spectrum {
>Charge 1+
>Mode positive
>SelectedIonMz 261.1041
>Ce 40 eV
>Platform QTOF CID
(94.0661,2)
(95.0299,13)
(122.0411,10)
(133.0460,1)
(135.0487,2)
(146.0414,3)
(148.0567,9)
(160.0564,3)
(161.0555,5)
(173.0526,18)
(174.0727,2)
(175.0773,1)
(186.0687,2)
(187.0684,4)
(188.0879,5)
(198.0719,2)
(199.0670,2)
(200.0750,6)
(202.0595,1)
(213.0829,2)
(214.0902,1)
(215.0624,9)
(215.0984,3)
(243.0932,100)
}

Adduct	[M+H]+
Neutral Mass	260.0961
Precursor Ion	C14H14FN2O2+
Fragments	243.0932 C14H12FN2O+; 215.0624 C12H8FN2O+; 200.0750 C12H9FN2+; 173.0526 C10H6FN2+; 95.0299 C6H4F+
Neutral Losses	H2O (water) to 243.0932; C4H8O2 (C4H8O2) to 173.0526
Formula	C14H13FN2O2
Rdbe	9
Groups	carboxylic acid; benzene ring; pyrazole; aryl fluoride
Smiles	C1CCc2c(C(=O)O)nn(-c3cccc(F)c3)c2C1
